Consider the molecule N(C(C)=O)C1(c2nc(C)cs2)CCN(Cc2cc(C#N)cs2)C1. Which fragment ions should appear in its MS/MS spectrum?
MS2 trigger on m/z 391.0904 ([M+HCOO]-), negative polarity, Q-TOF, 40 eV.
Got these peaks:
# Ion m/z | intensity
345.0831 | 0.13
283.0661 | 0.08
257.0250 | 0.02
219.0778 | 0.03
202.0155 | 0.02
198.9980 | 0.02
178.0326 | 0.03
163.0474 | 0.04
105.0448 | 0.02
98.0071 | 1.00
81.9750 | 0.03
CCS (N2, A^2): 194.4
